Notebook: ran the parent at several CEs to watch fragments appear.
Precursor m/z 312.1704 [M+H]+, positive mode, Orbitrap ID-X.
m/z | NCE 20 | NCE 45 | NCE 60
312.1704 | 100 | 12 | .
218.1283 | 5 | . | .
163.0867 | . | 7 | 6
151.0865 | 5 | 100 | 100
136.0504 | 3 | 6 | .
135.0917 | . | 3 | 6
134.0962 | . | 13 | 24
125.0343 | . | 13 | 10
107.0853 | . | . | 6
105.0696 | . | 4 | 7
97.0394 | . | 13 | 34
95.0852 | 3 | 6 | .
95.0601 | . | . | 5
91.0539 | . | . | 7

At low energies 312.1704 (C18H22N3O2+) dominates the spectrum; 151.0865 (C8H11N2O+) does so at high energies.
fragments: 151.0865 C8H11N2O+; 134.0962 C9H12N+
formula: C18H21N3O2
smiles: c1(NC(=O)Cn2cnc3c(c2=O)CCCC3)cccc(C)c1C
